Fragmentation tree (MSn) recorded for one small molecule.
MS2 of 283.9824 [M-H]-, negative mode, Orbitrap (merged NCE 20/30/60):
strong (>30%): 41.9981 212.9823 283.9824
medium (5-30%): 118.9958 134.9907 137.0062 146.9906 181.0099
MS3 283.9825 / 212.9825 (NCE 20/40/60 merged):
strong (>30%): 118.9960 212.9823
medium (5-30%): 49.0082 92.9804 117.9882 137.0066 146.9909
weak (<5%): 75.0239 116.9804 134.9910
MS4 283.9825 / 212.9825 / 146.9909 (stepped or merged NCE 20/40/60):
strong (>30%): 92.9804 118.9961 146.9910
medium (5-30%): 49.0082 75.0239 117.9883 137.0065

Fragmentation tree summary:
C11H4F2NO4S-, minus C2HNO2 gives C9H3F2O2S-, minus CF2O gives C8H3OS-
formula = C11H5F2NO4S
class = Organoheterocyclic compounds > Benzodioxoles
smiles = O=C1NC(=O)C(=Cc2ccc3c(c2)OC(F)(F)O3)S1
